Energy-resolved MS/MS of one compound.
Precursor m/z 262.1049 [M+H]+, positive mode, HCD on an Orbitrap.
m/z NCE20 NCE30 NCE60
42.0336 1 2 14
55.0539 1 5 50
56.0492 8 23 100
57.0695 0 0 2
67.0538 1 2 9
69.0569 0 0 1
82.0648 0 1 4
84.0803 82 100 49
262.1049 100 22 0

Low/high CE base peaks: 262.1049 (C12H15F3NO2+) / 56.0492 (C3H6N+).
{"fragments": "84.0803 C5H10N+, 56.0492 C3H6N+, 55.0539 C4H7+, 42.0336 C2H4N+", "formula": "C12H14F3NO2", "smiles": "FC(F)(F)Oc1ccc(OC2CCNCC2)cc1"}
